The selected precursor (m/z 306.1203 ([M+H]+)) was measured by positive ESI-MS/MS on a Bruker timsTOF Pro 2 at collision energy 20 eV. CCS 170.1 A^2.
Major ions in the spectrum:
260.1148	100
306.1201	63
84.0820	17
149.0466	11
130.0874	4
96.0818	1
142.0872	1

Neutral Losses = CH2O2 (formic acid (or H2O + CO)) to 260.1148
Formula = C13H15N5O4
Smiles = CC1CCC(C(=O)O)N1C(=O)Cn1[nH]cc2c(=O)ncnc1-2
